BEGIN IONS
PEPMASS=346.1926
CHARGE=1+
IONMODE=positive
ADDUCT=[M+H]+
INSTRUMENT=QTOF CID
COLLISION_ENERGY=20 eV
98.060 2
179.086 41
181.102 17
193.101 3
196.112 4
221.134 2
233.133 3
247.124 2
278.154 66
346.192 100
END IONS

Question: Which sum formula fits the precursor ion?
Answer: C22H24N3O+
Question: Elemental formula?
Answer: C22H23N3O
Question: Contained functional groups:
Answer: amide; benzene ring; imidazole
Question: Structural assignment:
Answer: O=C(NCc1ccccc1-c1ccc(Cn2ccnc2)cc1)C1CCC1
Question: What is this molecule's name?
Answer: N-({4'-[(1H-imidazol-1-yl)methyl]-[1,1'-biphenyl]-2-yl}methyl)cyclobutanecarboxamide
